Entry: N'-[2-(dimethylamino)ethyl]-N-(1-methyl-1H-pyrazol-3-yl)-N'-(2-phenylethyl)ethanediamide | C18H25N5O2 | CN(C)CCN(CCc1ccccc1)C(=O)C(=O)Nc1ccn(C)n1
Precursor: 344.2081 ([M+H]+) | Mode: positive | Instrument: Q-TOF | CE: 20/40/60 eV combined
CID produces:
72.0812	9	C4H10N+
77.0390	10	C6H5+
79.0546	11	C6H7+
103.0547	10	C8H7+
105.0704	100	C8H9+
124.0510	9	C5H6N3O+
219.1499	16	C13H19N2O+
299.1510	71	C16H19N4O2+
344.2089	39	C18H26N5O2+
CCS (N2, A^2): 184.3
